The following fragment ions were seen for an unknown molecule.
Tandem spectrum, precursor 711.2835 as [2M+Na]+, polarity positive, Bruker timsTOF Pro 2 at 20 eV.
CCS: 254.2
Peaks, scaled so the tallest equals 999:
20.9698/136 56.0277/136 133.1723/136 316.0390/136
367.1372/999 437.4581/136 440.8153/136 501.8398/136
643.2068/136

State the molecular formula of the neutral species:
C17H20N4O4
Connectivity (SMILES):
CC(C)n1nc(-c2ccco2)cc1NC(=O)CC1CC(=O)NC(=O)C1
